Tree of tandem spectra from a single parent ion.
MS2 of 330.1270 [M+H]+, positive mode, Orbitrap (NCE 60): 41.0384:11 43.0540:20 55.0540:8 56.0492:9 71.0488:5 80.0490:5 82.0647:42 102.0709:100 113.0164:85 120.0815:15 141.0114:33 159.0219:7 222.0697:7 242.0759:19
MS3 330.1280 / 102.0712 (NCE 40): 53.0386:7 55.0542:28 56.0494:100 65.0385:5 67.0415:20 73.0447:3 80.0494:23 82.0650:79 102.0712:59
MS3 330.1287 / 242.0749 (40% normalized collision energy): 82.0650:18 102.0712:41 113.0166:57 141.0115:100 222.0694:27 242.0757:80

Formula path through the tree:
C14H21FN3O3S+, minus C9H12N2O3S gives C5H9FN+
C14H21FN3O3S+, minus CH9FO3 gives C13H12N3S+
Molecular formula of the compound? C14H20FN3O3S. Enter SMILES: CC(C)C(=O)Nc1nc(CC(=O)N2CC(F)CC2CO)cs1.
